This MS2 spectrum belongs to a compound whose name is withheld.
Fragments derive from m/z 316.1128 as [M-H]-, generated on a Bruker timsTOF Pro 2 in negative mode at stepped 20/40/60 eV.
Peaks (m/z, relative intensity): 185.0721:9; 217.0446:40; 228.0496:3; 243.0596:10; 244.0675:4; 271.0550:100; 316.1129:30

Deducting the [M-H]- adduct from the precursor gives 316.1128 + 1.0073 = 317.1201 Da.
Taking C16H19N3O2S from the 49 candidates at 10 ppm (+0.9 ppm error, RDBE 9).
Fragment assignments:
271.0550 C14H11N2O2S-, loss of dimethylamine or ethylamine (C2H7N)
244.0675 C13H12N2OS-, loss of C3H6NO
243.0596 C13H11N2OS-, loss of C3H7NO
217.0446 C11H9N2OS-, loss of C5H9NO
185.0721 C11H9N2O-, loss of C5H9NOS
Possible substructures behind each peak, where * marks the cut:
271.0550 *C(=O)C(C)Sc1nc(=O)c(C)c(-c2ccccc2)[nH]1
244.0675 *C(C)Sc1nc(=O)c(C)c(-c2ccccc2)[nH]1
243.0596 *C(C)Sc1nc(=O)c(C)c(-c2ccccc2)[nH]1
217.0446 *Sc1nc(=O)c(C)c(-c2ccccc2)[nH]1
Hence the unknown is Cc1c(-c2ccccc2)[nH]c(SC(C)C(=O)N(C)C)nc1=O, corresponding to C16H19N3O2S.
